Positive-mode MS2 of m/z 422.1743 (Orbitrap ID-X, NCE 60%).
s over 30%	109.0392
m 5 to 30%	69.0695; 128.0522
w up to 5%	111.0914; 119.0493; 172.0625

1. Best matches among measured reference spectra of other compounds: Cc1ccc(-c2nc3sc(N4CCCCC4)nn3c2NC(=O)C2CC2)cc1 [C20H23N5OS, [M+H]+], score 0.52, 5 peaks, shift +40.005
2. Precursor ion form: [M+H]+
3. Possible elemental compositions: C15H26Cl2FN9 (-0.5 ppm), C19H33FNO2PS2 (-1.0 ppm), C21H28FN3OS2 (+2.9 ppm), C21H23N7OS (-3.5 ppm), C16H26F2N5O4P (-4.8 ppm); 75 CHNOPSFCl formulas within 5 ppm
4. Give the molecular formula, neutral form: C21H23N7OS
5. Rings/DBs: 14
6. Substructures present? amide, benzene ring, piperidine, imidazole, pyrazole
7. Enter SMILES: Cc1cccc(-c2nc3sc(N4CCCCC4)nn3c2NC(=O)c2ccnn2C)c1
